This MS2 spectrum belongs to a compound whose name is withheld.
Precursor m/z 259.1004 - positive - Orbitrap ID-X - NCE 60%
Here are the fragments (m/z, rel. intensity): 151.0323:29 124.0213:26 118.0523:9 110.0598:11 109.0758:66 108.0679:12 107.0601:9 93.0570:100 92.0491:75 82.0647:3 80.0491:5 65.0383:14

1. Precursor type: [M+H]+
2. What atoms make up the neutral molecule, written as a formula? C13H14N4S
3. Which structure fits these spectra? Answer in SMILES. Nc1ccc(N=C(S)Nc2ccc(N)cc2)cc1
4. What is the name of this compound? 1,3-bis(4-aminophenyl)thiourea
